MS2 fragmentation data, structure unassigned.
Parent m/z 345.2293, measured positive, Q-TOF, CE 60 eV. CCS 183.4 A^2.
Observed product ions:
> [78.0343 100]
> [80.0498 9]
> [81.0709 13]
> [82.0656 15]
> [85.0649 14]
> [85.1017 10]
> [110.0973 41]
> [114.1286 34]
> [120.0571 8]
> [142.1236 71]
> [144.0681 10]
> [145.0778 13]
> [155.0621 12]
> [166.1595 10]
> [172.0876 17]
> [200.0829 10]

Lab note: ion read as [M+H]+, so M = 345.2293 - 1.0073 = 344.2220 Da.
Candidate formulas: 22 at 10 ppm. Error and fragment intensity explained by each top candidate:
C16H29FN4O3 -1.0 ppm, 93%
C19H28N4O2 +2.3 ppm, 100%
C17H33N2O3P -2.5 ppm, 89%
C12H25FN10O +6.8 ppm, 93%
C19H28N4O2 (+2.3 ppm, RDBE 8) gives the best fit to the product ions.
Given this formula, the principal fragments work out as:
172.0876 C10H10N3+, loss of C9H19NO2
142.1236 C8H16NO+, loss of C11H13N3O
114.1286 C7H16N+, loss of C12H13N3O2
110.0973 C7H12N+, loss of C12H17N3O2
85.0649 C5H9O+, loss of C14H20N4O
82.0656 C5H8N+, loss of C14H21N3O2
78.0343 C5H4N+, loss of C14H25N3O2
Suggested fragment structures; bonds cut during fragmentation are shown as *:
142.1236 *CCN1CCC(*)(OC)CC1
78.0343 *c1ccccn1
Identified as 2-{5-[1-(3,3-dimethylbutyl)-4-methoxypiperidin-4-yl]-1,2,4-oxadiazol-3-yl}pyridine (C19H28N4O2); SMILES: COC1(c2nc(-c3ccccn3)no2)CCN(CCC(C)(C)C)CC1
